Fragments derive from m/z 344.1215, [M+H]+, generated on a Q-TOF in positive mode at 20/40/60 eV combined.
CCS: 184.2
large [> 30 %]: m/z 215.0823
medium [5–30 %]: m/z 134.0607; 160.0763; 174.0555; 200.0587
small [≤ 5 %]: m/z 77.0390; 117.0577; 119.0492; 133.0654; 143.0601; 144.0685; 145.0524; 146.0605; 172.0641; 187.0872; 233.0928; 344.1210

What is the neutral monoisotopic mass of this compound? 343.1132
Give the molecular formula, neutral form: C18H15F2N3O2
MS2 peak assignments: 215.0823 C12H11N2O2+; 200.0587 C11H8N2O2+; 144.0685 C9H8N2+
Anyone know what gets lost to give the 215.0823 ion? C6H5F2N
Write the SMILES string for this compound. COc1cccc(-c2nc(C(=O)Nc3ccc(F)cc3F)c(C)[nH]2)c1
